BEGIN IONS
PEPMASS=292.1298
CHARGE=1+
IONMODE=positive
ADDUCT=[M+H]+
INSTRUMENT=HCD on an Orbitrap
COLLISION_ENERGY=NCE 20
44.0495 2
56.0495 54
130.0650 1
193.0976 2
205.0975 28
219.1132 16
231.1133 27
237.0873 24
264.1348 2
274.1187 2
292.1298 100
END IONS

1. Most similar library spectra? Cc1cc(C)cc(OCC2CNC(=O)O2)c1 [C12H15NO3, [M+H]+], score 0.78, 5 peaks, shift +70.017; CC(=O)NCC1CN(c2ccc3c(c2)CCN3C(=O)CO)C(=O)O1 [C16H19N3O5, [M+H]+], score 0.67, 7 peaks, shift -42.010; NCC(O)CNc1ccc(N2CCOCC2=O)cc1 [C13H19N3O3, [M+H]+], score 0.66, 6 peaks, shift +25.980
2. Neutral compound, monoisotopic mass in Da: 291.1219
3. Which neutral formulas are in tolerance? C14H17N3O4 (+2.1 ppm), C13H22ClNO4 (-4.2 ppm), C11H21ClF3NO2 (+4.2 ppm); 13 CHNOPSFCl formulas within 5 ppm
4. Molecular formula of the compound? C14H17N3O4
5. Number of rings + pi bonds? 8
6. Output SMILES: C1(CN)CN(c2ccc(N3CCOCC3=O)cc2)C(=O)O1
